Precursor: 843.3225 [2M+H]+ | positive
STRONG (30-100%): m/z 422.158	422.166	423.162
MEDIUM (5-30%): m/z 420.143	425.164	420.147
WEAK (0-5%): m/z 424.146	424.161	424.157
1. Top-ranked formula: C22H23N5O2S
2. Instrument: Bruker timsTOF Pro 2
3. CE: 20 eV
